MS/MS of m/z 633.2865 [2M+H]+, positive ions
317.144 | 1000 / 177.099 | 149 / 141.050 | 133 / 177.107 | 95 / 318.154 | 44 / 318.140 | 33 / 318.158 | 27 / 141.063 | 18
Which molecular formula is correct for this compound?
C18H18F2N2O
MS2 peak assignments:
141.050 C8H7F2+
What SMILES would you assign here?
CC(Nc1ccc2c(c1)CCCC(=O)N2)c1ccc(F)cc1F
Instrument:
Bruker timsTOF Pro 2
Which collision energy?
40 eV
CCS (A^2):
278.5
